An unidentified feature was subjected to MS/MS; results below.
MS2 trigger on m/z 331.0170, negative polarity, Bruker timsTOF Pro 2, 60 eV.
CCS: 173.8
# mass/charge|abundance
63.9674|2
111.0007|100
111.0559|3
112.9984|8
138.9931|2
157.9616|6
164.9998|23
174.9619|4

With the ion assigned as [M-H]-, the free molecule has mass 331.0170 + 1.0073 = 332.0243.
Of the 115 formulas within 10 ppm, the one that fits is C12H13ClN2O5S (+2.7 ppm, RDBE 7).
Fragment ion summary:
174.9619 C6H4ClO2S-, loss of C6H8N2O3
157.9616 C6H3ClOS-, loss of C6H9N2O4
111.0007 C6H4Cl-, loss of C6H8N2O5S
Our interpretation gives 3-chloro-4-[(3,5-dimethyl-4-oxoimidazolidin-1-yl)sulfonyl]benzoic acid (C12H13ClN2O5S): CC1C(=O)N(C)CN1S(=O)(=O)c1ccc(C(=O)O)cc1Cl
